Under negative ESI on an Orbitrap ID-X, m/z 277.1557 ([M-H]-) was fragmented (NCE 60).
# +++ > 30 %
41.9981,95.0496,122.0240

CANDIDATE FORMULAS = C15H22N2O3 (-0.2 ppm), C10H23ClN6O (+2.8 ppm), C12H23FN2O4 (-4.3 ppm); 6 CHNOPSFCl formulas within 5 ppm
FORMULA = C15H22N2O3
FRAGMENTS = 95.0496 C6H7O-; 41.9981 CNO-
SMILES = Cc1coc(C)c1C(=O)NCC(=O)NC1CCCCC1
NAME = N-cyclohexyl-2-[(2,4-dimethylfuran-3-yl)formamido]acetamide
